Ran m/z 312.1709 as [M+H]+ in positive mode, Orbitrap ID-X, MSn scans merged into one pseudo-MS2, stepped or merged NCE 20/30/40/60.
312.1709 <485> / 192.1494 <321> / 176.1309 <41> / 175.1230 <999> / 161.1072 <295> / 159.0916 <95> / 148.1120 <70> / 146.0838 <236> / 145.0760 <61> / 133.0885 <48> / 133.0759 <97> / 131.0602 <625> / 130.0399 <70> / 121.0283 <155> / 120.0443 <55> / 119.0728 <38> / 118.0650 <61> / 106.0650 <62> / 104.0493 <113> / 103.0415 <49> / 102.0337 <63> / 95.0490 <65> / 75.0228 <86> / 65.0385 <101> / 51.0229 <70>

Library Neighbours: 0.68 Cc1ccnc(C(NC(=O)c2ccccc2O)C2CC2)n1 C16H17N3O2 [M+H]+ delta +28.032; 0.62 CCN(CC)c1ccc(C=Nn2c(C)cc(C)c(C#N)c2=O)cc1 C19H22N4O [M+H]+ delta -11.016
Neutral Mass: 311.1634
Formula: C18H21N3O2
Class: Benzoic acids and derivatives
Smiles: CCN(CC)c1ccc(C=NNC(=O)c2ccc(O)cc2)cc1
